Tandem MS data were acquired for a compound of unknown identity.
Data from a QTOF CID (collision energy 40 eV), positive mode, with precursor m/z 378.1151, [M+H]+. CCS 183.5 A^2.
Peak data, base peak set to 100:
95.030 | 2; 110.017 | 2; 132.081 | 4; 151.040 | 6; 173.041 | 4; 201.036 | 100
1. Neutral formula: C19H17F2NO5
2. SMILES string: O=C(NC1(C(=O)O)Cc2ccccc2C1)c1ccc(OC)c(OC(F)F)c1
